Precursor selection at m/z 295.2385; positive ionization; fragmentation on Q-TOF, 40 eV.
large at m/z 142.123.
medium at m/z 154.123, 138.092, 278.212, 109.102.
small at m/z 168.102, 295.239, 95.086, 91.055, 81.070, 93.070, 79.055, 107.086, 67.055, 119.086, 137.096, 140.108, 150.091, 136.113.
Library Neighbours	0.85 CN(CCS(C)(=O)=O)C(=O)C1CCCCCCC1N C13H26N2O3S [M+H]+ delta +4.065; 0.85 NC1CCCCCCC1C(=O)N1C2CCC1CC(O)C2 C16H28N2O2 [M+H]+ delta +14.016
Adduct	[M+H]+
Neutral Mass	294.2307
Formula	C17H30N2O2
Groups	amide; primary amine; pyrrolidine
Smiles	NC1CCCCCCC1C(=O)N1CCC2(CCOCC2)C1
